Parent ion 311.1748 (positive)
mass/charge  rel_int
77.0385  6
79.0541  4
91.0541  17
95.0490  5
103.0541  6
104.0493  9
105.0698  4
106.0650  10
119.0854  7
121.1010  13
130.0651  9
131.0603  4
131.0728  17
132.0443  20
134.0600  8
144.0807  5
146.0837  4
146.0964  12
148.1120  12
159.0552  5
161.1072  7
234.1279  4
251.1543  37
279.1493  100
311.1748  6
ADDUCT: [M+H]+
CANDIDATE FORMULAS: C9H20F2N8O2 (-0.7 ppm), C19H22N2O2 (-1.9 ppm), C14H22F4N2O (+2.2 ppm), C11H24ClFN6O (-2.9 ppm), C14H25F3N2S (-4.9 ppm); 12 CHNOPSFCl formulas within 5 ppm
FORMULA: C19H22N2O2
SMILES: COC(C(=O)NN=Cc1ccc(C)c(C)c1C)c1ccccc1
INSTRUMENT: Orbitrap ID-X, MSn scans merged into one pseudo-MS2
COLLISION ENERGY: NCE 15/20/40/60 merged
